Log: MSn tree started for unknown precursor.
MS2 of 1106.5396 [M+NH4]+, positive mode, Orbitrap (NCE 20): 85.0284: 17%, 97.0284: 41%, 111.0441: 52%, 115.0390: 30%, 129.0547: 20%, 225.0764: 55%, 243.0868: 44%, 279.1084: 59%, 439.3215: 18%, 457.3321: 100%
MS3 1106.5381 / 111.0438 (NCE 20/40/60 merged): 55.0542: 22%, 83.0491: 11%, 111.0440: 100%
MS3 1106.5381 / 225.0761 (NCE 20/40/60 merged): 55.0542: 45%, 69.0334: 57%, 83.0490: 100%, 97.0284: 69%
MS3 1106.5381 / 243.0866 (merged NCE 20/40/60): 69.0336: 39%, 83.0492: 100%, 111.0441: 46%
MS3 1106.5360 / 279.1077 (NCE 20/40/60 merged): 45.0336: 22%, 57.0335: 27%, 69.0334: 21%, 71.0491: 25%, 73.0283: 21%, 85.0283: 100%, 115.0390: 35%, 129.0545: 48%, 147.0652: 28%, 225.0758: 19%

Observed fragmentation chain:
C52H84NO24+, minus C41H69NO18 gives C11H15O6+
C52H84NO24+, minus C41H65NO16 gives C11H19O8+
Composition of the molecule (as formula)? C52H80O24. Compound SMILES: CC1OC(OC2C(OC(=O)C34CCC(C)(C)CC3C3=CCC5C6(C)CC(O)C(OC7OC(C(=O)O)C(O)C(O)C7O)C(C)(C(=O)O)C6CCC5(C)C3(C)CC4)OCC(O)C2O)C(O)C(O)C1OC1OCC(O)C(O)C1O. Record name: 3-GluA-28-Xyl(1-4)Rha(1-2)Ara Medicagenic acid (NMR). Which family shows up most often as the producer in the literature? Fabaceae.
